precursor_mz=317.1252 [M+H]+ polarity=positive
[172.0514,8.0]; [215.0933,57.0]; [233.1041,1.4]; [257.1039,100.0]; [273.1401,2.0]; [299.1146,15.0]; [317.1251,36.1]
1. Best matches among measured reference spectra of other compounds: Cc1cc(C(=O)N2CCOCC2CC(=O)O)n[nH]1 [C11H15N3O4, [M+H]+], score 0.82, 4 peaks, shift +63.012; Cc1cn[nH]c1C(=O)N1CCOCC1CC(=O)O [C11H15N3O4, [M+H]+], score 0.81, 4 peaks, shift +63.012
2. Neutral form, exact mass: 316.1172
3. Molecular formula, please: C15H16N4O4
4. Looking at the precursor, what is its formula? C15H17N4O4+
5. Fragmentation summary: 299.1146 C15H15N4O3+; 257.1039 C13H13N4O2+; 215.0933 C11H11N4O+
6. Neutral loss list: H2O (water) to 299.1146, C2H4O2 (acetic acid) to 257.1039
7. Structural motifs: carboxylic acid, amide, benzene ring, morpholine
8. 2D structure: O=C(O)CC1COCCN1C(=O)c1ncn(-c2ccccc2)n1
9. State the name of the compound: 2-[4-(1-phenyl-1H-1,2,4-triazole-3-carbonyl)morpholin-3-yl]acetic acid
10. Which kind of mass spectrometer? Bruker timsTOF Pro 2
11. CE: 20 eV
12. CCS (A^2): 170.9
